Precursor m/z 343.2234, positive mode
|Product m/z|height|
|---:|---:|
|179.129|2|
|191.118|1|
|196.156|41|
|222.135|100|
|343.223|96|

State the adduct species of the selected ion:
[M+H]+
Give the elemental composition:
C18H26N6O
Canonical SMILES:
Cc1cc(N(C)C)nc(NCCNC(=O)Nc2ccc(C)c(C)c2)n1
MS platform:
Orbitrap ID-X
Energy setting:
NCE 20%
